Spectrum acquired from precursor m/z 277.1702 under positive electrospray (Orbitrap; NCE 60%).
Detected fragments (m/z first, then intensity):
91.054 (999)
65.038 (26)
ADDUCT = [M]+
FORMULA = C19H21N2+
DIAGNOSTIC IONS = 91.054 = benzyl/tropylium
SMILES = Cc1c(C)[n+](Cc2ccccc2)cn1Cc1ccccc1
